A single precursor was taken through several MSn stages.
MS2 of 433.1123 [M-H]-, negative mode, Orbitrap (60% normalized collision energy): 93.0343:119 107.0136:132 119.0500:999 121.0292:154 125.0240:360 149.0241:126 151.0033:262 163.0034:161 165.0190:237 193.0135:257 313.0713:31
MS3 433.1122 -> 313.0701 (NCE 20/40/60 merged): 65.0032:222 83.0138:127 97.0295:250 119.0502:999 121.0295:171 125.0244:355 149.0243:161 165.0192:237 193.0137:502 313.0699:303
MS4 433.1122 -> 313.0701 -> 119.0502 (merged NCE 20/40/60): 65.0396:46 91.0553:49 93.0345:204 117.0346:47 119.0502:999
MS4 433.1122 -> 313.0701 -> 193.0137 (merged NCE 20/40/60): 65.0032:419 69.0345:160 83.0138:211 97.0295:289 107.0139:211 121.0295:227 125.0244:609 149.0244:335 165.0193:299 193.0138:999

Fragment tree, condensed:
C21H21O10- -(C4H8O4)-> C17H13O6- -(C9H6O5)-> C8H7O-
C21H21O10- -(C4H8O4)-> C17H13O6- -(C8H8O)-> C9H5O5-
Give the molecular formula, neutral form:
C21H22O10
Classification:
Phenylpropanoids and polyketides > Flavonoids > Flavonoid glycosides
Annotated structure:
O=C1CC(c2ccc(O)cc2)Oc2cc(O)c(C3OC(CO)C(O)C(O)C3O)c(O)c21
Library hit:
Naringenin-6-C-glucoside
